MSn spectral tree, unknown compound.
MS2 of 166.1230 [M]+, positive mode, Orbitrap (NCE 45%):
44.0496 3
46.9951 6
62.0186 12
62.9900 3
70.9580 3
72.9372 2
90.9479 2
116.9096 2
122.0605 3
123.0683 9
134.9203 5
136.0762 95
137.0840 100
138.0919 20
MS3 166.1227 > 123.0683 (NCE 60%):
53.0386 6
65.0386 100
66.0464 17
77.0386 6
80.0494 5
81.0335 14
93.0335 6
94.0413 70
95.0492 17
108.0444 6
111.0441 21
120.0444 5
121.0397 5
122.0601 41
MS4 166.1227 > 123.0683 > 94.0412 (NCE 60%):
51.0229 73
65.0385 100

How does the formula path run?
C10H16NO+ -(C3H7)-> C7H9NO+ -(CH3N)-> C6H6O+
So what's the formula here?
C10H16NO+
Which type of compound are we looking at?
Benzenoids > Benzene and substituted derivatives > Aniline and substituted anilines
What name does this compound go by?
edrophonium
Assigned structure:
c1ccc(O)cc1[N+](C)(C)CC
